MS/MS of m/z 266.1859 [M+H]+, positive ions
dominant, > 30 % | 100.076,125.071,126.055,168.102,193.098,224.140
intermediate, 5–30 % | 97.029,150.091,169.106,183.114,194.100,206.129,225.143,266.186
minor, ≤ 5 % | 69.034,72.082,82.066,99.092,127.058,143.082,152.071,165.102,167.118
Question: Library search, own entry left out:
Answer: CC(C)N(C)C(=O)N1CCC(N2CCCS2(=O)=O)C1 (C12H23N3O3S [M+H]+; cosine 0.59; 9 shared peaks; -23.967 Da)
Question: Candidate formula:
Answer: C14H23N3O2
Question: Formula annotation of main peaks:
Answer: 224.140 C11H18N3O2+, 193.098 C10H13N2O2+, 168.102 C9H14NO2+, 126.055 C6H8NO2+, 125.071 C6H9N2O+
Question: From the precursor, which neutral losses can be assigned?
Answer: C3H6 (propene) to 224.140
Question: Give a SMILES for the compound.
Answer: CCC(CC#N)NC(=O)C1(C(=O)N(C)C(C)C)CC1
Question: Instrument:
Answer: Bruker timsTOF Pro 2
Question: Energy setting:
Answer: 20 eV
Question: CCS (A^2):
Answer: 161.6
